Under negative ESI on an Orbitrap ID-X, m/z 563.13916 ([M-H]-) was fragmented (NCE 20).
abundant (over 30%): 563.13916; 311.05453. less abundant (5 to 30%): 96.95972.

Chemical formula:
C26H28O14
Any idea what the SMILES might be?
C1(O)COC(OC2C(O)C(CO)OC(c3c(O)cc(O)c4c(=O)c(-c5ccc(O)cc5)coc34)C2O)C(O)C1O
